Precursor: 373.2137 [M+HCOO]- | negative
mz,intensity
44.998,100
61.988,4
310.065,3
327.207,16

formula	C20H28N2O2
groups	amide, lactam, benzene ring
smiles	Cc1ccc(CN2CC(C(=O)NC3CCCCCC3)CC2=O)cc1
instrument	Orbitrap ID-X
collision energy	NCE 20%
